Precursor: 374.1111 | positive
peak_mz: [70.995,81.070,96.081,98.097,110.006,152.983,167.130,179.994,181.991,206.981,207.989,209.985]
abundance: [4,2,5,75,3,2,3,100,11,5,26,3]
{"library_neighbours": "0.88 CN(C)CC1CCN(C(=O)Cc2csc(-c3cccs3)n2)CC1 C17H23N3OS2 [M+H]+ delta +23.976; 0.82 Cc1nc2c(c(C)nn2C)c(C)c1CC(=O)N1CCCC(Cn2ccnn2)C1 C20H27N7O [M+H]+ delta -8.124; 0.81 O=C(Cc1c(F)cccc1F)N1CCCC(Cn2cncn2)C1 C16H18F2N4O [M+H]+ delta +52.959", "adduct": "[M+H]+", "formula": "C17H19N5OS2", "fragments": "207.989 C9H6NOS2+; 179.994 C8H6NS2+; 110.006 C5H4NS+; 98.097 C6H12N+; 96.081 C6H10N+", "smiles": "O=C(Cc1csc(-c2cccs2)n1)N1CCC(Cn2ccnn2)CC1", "instrument": "Bruker timsTOF Pro 2", "collision_energy": "40 eV", "ccs": "178.2"}
